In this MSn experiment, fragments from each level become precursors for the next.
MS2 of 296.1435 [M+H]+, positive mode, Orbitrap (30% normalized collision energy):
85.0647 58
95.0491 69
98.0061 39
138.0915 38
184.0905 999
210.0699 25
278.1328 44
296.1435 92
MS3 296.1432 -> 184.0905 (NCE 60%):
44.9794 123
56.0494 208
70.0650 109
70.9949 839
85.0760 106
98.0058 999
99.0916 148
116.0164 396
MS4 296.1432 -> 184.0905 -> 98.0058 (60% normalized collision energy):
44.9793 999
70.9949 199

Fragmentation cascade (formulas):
C14H22N3O2S+ -(C6H8O2)-> C8H14N3S+ -(C4H10N2)-> C4H4NS+
formula	C14H21N3O2S
smiles	c1(CN2CCN(C(=O)C3(O)CCCC3)CC2)cscn1
